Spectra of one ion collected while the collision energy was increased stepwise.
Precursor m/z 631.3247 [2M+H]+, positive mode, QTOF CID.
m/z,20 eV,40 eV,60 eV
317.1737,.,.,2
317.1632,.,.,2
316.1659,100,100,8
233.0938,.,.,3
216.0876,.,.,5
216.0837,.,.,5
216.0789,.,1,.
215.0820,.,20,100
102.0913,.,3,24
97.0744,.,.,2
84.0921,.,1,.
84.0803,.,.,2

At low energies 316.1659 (C17H22N3O3+) dominates the spectrum; 215.0820 (C12H11N2O2+) does so at high energies.
Q: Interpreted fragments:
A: 316.1659 C17H22N3O3+, 215.0820 C12H11N2O2+, 102.0913 C5H12NO+
Q: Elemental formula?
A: C17H21N3O3
Q: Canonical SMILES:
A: COc1cccc(-c2nc(C(=O)N3CCC(CO)C3)c(C)[nH]2)c1
Q: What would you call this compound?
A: {1-[2-(3-methoxyphenyl)-5-methyl-1H-imidazole-4-carbonyl]pyrrolidin-3-yl}methanol
